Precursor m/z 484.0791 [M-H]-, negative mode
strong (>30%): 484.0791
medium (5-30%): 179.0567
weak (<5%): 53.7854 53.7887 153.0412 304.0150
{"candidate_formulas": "C19H20ClF4NO7 (-0.1 ppm), C18H21ClN5O7P (-0.7 ppm), C25H15N3O8 (+1.0 ppm), C13H21ClF4N5O6P (+2.0 ppm), C20H17Cl2N9O2 (-3.8 ppm); 209 CHNOPSFCl formulas within 5 ppm", "formula": "C20H17Cl2N9O2", "groups": "nitro, benzene ring, pyridine, imidazole, pyrimidine, aryl chloride", "smiles": "n1(-c2cnc(NCCNc3ccc([N+](=O)[O-])c(N)n3)nc2-c2ccc(Cl)cc2Cl)ccnc1", "instrument": "Orbitrap ID-X", "collision_energy": "NCE 20"}
